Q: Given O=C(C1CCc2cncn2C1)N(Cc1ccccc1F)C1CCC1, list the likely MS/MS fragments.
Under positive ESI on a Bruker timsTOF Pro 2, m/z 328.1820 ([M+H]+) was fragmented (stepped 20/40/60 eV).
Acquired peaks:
# HIGH (over 30%)
328.183 [C19H23FN3O+]	109.045 [C7H6F+]
# MID (5 to 30%)
121.077 [C7H9N2+]	300.151 [C17H19FN3O+]	122.084 [C7H10N2+]	192.119 [C12H15FN+]	149.071 [C8H9N2O+]	81.045 [C4H5N2+]
# LOW (up to 5%)
138.072 [C8H9FN+]	94.066 [C6H8N+]	83.030	107.061 [C6H7N2+]
